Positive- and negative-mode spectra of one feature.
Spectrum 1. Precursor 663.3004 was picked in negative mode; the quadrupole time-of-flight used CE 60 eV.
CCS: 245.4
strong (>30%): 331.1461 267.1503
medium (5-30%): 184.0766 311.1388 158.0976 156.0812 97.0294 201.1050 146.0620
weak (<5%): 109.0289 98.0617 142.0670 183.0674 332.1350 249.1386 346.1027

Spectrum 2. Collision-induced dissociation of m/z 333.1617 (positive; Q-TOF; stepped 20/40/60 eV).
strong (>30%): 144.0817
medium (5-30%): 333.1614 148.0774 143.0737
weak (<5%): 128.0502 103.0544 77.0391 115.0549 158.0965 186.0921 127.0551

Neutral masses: 332.1538 from 663.3004 as [2M-H]-; 332.1544 from 333.1617 as [M+H]+.
formula	C18H21FN2O3
fragments	from the [M+H]+ precursor, 148.0774 C6H11FNO2+; 144.0817 C7H11FNO+; 143.0737 C7H10FNO+; 128.0502 C6H7FNO+
name	2-fluoro-2-{1-[3-(1-methyl-1H-indol-3-yl)propanoyl]pyrrolidin-3-yl}acetic acid
smiles	Cn1cc(CCC(=O)N2CCC(C(F)C(=O)O)C2)c2ccccc21
